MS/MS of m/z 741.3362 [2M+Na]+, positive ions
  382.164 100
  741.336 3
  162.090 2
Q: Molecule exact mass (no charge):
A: 359.1733
Q: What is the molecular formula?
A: C20H25NO5
Q: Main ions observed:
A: 382.164 C20H25NNaO5+
Q: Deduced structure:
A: O=C(O)CCC1CCCCN1C(=O)C1CC1c1ccc2c(c1)OCCO2
Q: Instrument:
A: Bruker timsTOF Pro 2
Q: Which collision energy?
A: 20/40/60 eV combined
Q: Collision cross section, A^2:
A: 270.4
